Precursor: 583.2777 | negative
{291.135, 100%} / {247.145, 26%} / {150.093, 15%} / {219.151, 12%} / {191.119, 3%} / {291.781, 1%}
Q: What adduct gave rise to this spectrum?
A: [2M-H]-
Q: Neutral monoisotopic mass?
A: 292.1423
Q: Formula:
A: C15H20N2O4
Q: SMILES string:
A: CC(C)Cc1cc(C(=O)N2CCCC2C(=O)O)cc(O)n1
Q: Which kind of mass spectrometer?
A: Bruker timsTOF Pro 2
Q: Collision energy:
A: 40 eV
Q: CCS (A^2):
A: 228.5
